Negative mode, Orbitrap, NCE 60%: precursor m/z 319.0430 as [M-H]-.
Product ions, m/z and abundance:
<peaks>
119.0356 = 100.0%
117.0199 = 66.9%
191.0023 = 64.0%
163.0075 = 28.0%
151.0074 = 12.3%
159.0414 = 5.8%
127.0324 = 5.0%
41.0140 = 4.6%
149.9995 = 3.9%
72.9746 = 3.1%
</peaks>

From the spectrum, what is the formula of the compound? C12H12N6OS2. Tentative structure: Cc1nc(NC(=O)CSc2ncnc3nc[nH]c23)sc1C.
